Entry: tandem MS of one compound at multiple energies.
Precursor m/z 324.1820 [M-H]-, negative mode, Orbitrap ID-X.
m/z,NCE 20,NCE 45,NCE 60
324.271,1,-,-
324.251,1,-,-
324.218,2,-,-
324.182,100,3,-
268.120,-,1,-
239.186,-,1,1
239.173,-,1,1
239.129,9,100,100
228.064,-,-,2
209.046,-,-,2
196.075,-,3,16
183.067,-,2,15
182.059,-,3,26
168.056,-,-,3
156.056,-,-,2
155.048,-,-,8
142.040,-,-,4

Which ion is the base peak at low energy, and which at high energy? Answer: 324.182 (C18H22N5O-) and 239.129 (C14H15N4-), respectively.
For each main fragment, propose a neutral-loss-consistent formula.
239.129 C14H15N4-; 196.075 C11H8N4-; 183.067 C10H7N4-; 182.059 C10H6N4-
Suggest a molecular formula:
C18H23N5O
Structural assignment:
CCCNC(=O)c1c(N)n(CC(C)C)c2nc3ccccc3nc12
